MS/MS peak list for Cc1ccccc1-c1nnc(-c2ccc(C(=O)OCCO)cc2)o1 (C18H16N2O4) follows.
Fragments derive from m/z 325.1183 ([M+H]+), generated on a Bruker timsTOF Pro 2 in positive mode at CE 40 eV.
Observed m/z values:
strong (>30%): 91.055 [C7H7+] 119.050 [C8H7O+] 149.024 238.087
medium (5-30%): 118.065 121.029 [C7H5O2+] 193.050 281.091 [C16H13N2O3+]
weak (<5%): 116.050 148.040 193.089 194.096
